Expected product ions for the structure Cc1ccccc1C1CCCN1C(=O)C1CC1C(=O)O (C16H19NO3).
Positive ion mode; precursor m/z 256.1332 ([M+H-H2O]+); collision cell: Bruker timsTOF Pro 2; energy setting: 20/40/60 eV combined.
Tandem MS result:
strong (>30%): 105.0704 [C8H9+] 130.0780 [C10H10+] 145.1017 [C11H13+] 256.1333 [C16H18NO2+]
medium (5-30%): 115.0550 [C9H7+] 117.0705 [C9H9+] 129.0704 [C10H9+] 164.0710 [C9H10NO2+]
CCS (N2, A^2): 155.7
